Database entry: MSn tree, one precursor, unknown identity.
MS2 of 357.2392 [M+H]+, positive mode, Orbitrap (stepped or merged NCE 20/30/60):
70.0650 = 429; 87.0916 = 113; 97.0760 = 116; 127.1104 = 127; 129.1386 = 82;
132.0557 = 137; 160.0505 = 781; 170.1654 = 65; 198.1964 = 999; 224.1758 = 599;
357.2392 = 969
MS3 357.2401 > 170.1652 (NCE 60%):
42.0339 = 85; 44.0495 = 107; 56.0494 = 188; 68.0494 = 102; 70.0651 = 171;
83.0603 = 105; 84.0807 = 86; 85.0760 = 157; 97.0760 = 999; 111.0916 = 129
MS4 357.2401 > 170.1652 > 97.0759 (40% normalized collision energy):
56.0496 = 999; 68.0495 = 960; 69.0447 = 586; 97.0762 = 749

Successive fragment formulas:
C19H29N6O+ -(C10H9N3O)-> C9H20N3+ -(C4H11N)-> C5H9N2+
Formula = C19H28N6O
Smiles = c1(NC(=O)N2CCC(N3CCN(C(C)C)CC3)C2)cnn2ccccc12
